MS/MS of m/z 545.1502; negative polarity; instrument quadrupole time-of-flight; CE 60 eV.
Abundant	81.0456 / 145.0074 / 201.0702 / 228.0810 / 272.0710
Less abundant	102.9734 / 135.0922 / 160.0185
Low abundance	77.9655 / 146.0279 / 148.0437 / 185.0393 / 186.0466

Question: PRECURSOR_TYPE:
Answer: [2M-H]-
Question: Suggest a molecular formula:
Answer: C10H15N3O4S
Question: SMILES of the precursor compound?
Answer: Cn1cc(S(=O)(=O)N2CCC(C(=O)O)CC2)cn1
